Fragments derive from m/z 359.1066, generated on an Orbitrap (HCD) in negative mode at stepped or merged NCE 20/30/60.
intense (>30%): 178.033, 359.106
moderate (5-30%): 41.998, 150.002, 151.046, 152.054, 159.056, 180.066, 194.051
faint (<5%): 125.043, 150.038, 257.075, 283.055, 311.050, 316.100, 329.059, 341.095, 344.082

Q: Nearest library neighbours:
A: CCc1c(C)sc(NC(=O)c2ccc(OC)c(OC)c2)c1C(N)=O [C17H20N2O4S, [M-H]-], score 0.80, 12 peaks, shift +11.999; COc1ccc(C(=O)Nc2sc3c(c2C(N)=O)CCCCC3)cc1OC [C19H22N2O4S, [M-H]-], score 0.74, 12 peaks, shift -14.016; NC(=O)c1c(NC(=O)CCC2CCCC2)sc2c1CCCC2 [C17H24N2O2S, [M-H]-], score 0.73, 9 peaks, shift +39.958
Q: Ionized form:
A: [M-H]-
Q: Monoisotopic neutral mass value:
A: 360.1144
Q: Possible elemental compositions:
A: C21H17ClN4 (-0.8 ppm), C18H20N2O4S (-1.4 ppm), C11H26ClN4O3PS (-3.6 ppm); 56 CHNOPSFCl formulas within 5 ppm
Q: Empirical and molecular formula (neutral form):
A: C18H20N2O4S
Q: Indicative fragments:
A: 41.998 = cyanate
Q: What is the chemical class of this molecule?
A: Benzene and substituted derivatives / Methoxybenzenes
Q: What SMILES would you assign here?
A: COc1ccc(C(=O)Nc2sc3c(c2C(N)=O)CCCC3)cc1OC
